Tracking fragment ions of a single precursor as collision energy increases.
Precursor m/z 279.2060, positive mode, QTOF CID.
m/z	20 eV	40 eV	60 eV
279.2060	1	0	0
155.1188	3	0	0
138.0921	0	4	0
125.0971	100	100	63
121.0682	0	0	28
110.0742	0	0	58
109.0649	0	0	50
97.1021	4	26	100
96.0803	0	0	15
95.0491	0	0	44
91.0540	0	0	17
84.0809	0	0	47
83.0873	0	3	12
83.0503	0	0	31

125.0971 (C8H13O+) is most intense at low collision energy but is overtaken by 97.1021 (C7H13+) at high collision energy.
Adduct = [M+H]+
Formula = C16H26N2O2
Smiles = CC1(C)C(C(=O)NC2CCC(=O)NC23CCC3)C1(C)C
Name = 2,2,3,3-tetramethyl-N-{6-oxo-5-azaspiro[3.5]nonan-9-yl}cyclopropane-1-carboxamide
